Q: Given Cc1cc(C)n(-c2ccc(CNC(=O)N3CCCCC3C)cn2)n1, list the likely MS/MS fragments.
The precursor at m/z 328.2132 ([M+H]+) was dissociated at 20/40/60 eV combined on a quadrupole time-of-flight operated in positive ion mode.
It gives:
**High (above 30% of base peak)** 229.109 / 328.214
**Mid (5-30%)** 144.081 / 146.084 / 186.093
**Low (below 5%)** 133.040 / 143.073 / 174.103 / 185.073 / 188.083
Ion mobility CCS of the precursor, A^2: 186.3
